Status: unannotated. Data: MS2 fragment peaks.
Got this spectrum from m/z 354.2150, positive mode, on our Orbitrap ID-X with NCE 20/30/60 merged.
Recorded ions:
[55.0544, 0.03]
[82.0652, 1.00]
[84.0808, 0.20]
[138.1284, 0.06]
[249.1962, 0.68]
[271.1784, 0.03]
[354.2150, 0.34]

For [M+Na]+ the neutral molecule weighs 354.2150 - 22.9892 = 331.2258.
Formula: C19H29N3O2, -0.6 ppm, RDBE 7 (one of 7 candidates at 5 ppm).
Fragment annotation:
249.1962 C15H25N2O+, loss of C4H4NNaO
138.1284 C9H16N+, loss of C10H13N2NaO2
84.0808 C5H10N+, loss of C14H19N2NaO2; tetrahydropyridinium (piperidine type)
82.0652 C5H8N+, loss of C14H21N2NaO2
Everything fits Cc1cc(C2CCCN2CC(=O)N2CCCC3CCCCC32)no1, a C19H29N3O2 molecule.
